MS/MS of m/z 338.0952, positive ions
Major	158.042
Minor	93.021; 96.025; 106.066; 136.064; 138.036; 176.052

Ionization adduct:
[M+H]+
What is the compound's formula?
C15H13F2N3O4
Substructures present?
amide, nitro, benzene ring, pyridine
Structural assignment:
CN(C(=O)c1cc(OCC(F)F)ccn1)c1ccc([N+](=O)[O-])cc1
Which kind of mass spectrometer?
Bruker timsTOF Pro 2
Which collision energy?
40 eV
Collision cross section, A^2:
170.0
